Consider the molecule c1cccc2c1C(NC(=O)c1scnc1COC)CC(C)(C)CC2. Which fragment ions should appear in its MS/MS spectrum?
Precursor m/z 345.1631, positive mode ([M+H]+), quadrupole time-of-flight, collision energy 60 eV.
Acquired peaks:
117.070[1.00] [C9H9+];
131.086[0.54] [C10H11+];
91.055[0.49] [C7H7+];
115.055[0.37] [C9H7+];
141.012[0.17] [C5H5N2OS+];
113.017[0.12] [C4H5N2S+];
129.070[0.09] [C10H9+];
86.006[0.07] [C3H4NS+];
114.001[0.06] [C4H4NOS+];
126.001[0.05] [C5H4NOS+];
69.045[0.03]
Collision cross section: 184.6
